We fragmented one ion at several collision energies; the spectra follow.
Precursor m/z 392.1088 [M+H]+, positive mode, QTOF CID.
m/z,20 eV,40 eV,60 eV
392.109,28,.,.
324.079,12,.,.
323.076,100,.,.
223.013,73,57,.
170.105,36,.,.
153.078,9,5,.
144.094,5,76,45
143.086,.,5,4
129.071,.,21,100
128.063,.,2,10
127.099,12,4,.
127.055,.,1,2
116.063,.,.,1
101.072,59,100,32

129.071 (C10H9+) becomes the base peak at high energy, while 323.076 (C15H20BrN2O+) holds that role at low energy.
- Peak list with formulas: 323.076 C15H20BrN2O+; 223.013 C11H12Br+; 170.105 C6H12N5O+; 144.094 C11H12+; 129.071 C10H9+; 128.063 C10H8+; 127.099 C5H11N4+; 101.072 C4H9N2O+
- Molecular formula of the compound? C17H22BrN5O
- Structure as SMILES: c1cc2c(cc1Br)CCCCC2NC(=O)NC(C)Cn1cncn1
- Compound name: 1-{2-bromo-6,7,8,9-tetrahydro-5H-benzo[7]annulen-5-yl}-3-[1-(1H-1,2,4-triazol-1-yl)propan-2-yl]urea
